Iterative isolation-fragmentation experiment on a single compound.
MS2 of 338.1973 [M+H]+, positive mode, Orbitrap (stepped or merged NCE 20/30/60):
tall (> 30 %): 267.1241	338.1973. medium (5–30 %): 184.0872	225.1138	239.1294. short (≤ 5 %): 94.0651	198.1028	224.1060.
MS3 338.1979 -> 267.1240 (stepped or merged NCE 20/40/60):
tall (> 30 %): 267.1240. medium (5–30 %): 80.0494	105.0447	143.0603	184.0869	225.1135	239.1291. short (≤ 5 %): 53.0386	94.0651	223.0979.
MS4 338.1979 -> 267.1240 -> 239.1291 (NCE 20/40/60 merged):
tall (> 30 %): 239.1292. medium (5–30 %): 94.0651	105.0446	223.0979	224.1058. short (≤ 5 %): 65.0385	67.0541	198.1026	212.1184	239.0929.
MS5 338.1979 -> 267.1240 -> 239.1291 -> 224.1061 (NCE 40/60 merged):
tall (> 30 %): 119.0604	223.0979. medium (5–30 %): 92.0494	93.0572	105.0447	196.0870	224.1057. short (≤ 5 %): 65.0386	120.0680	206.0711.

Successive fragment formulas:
C19H24N5O+ -(C4H9N)-> C15H15N4O+ -(CO)-> C14H15N4+ -(CH3)-> C13H12N4+
formula: C19H23N5O
name: 4-METHYL-2-(PYRIDIN-3-YL)-8-[2-(PYRROLIDIN-1-YL)ETHYL]-5H,6H,7H,8H-PYRIDO[2,3-D]PYRIMIDIN-7-ONE
smiles: Cc1nc(-c2cccnc2)nc2c1CCC(=O)N2CCN1CCCC1
